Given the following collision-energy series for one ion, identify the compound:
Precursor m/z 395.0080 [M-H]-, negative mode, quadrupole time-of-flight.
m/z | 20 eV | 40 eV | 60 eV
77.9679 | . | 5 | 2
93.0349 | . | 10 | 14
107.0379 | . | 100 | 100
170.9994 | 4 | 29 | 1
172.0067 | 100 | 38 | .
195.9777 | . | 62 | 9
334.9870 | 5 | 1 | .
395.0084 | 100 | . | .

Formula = C14H12ClF3N2O4S
Smiles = NS(=O)(=O)c1ccc(OCCn2cc(C(F)(F)F)cc(Cl)c2=O)cc1
